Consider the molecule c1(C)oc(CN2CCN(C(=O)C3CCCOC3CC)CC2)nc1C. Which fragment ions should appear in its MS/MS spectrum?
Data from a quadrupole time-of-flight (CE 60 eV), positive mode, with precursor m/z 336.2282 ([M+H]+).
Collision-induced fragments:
strong (>30%): 110.060 99.092
medium (5-30%): 71.049 70.065 87.092 95.085 69.034 84.068 113.096 98.061
weak (<5%): 97.077 67.054
Ion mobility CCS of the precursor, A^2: 184.5
